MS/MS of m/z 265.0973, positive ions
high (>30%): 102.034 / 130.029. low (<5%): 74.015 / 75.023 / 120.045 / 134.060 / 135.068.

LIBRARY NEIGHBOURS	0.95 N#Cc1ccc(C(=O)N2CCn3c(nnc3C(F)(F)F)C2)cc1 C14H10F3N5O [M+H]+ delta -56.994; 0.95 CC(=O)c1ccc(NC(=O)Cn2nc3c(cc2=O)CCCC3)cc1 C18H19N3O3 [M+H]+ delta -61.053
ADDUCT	[M+H]+
FORMULA	C16H12N2O2
PRECURSOR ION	C16H13N2O2+
GROUPS	amide; nitrile; benzene ring
SMILES	N#Cc1cccc(C(=O)N2CCOc3ccccc32)c1
INSTRUMENT	Bruker timsTOF Pro 2
COLLISION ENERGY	40 eV
CCS	160.6
